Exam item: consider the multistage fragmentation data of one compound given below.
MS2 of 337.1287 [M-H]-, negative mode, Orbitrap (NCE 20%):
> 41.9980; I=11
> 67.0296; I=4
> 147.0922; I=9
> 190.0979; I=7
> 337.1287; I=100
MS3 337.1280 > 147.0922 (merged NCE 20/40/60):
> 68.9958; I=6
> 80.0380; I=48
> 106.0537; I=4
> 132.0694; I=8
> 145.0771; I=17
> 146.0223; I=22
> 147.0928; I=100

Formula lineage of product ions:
C16H16F3N4O- -(C7H5F3N2O)-> C9H11N2-
1. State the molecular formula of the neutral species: C16H17F3N4O
2. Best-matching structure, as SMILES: O=C(c1ncccc1C(F)(F)F)N1CCC(Cc2ncc[nH]2)CC1
